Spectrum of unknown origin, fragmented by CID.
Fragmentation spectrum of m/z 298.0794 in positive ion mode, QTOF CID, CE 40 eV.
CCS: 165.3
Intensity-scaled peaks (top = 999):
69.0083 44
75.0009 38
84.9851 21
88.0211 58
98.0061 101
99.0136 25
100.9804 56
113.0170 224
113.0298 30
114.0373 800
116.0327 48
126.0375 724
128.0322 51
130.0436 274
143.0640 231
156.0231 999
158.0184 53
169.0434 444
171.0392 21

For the [M+H]+ case the neutral comes to 298.0794 - 1.0073 = 297.0721 Da.
Mass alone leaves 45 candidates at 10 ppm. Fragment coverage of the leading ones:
C11H15N5OS2 +1.1 ppm, 98%
C8H16FN5O2S2 -2.8 ppm, 100%
C8H13F2N5O3S +4.7 ppm, 100%
C11H12FN5O2S +8.6 ppm, 100%
Equal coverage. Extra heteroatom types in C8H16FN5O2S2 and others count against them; C11H15N5OS2 stands (+1.1 ppm, RDBE 7).
Taking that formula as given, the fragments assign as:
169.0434 C7H9N2OS+, loss of C4H7N3S
156.0231 C5H6N3OS+, loss of C6H10N2S
130.0436 C4H8N3S+, loss of C7H8N2OS
126.0375 C6H8NS+, loss of C5H8N4OS
114.0373 C5H8NS+, loss of C6H8N4OS
Structure: CCc1nnc(NC(=O)NCC(C)c2nccs2)s1 (C11H15N5OS2).
